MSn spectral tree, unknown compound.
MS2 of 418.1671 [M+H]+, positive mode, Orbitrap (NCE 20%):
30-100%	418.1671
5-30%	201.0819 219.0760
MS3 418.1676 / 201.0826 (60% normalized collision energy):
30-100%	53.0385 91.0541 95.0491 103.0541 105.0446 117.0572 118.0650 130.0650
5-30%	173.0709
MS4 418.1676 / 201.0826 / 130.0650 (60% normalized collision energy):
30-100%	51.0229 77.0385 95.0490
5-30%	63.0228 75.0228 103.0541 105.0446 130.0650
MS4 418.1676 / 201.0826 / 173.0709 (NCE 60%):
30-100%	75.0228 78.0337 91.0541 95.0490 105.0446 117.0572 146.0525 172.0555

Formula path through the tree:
C23H21FN5O2+, minus C11H11N3O2 gives C12H10FN2+, minus C3H2FN gives C9H8N+
Which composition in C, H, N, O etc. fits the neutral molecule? C23H20FN5O2. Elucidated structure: Cc1c[nH]c(=O)n1-c1cccc(C(=O)N2CCc3c(ncn3-c3ccc(F)cc3)C2)c1.
